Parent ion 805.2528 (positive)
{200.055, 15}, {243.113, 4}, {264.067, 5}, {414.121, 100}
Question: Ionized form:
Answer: [2M+Na]+
Question: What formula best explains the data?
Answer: C17H21N5O4S
Question: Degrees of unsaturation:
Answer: 10
Question: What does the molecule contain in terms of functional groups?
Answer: methoxy; sulfonamide; benzene ring; pyrazole
Question: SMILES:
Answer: COc1ccc(S(=O)(=O)NC(c2nc(-c3ccn(C)n3)no2)C(C)C)cc1
Question: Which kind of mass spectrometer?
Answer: Bruker timsTOF Pro 2
Question: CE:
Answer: 60 eV
Question: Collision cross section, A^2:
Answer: 274.2
